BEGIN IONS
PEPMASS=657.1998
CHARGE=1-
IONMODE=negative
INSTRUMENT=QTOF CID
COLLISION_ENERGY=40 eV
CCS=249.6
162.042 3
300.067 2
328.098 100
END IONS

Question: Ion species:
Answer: [2M-H]-
Question: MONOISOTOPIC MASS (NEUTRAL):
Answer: 329.1043
Question: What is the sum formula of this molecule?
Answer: C16H16ClN5O
Question: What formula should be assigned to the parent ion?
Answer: C32H31Cl2N10O2-
Question: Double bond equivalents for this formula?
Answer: 11
Question: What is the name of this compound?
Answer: 6-({[1-(3-chlorophenyl)cyclobutyl]methyl}amino)-1H,4H,7H-pyrazolo[3,4-d]pyrimidin-4-one
Question: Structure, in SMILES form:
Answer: O=c1nc(NCC2(c3cccc(Cl)c3)CCC2)[nH]c2[nH]ncc12
